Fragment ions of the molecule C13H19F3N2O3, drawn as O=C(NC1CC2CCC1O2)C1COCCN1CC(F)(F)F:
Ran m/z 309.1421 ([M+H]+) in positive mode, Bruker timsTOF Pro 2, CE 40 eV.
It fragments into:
168.0639=100[C6H9F3NO+] 140.0687=14[C5H9F3N+] 112.0375=6[C3H5F3N+] 138.0534=5[C5H7F3N+] 150.0529=2[C6H7F3N+]
Ion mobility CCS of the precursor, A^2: 166.6
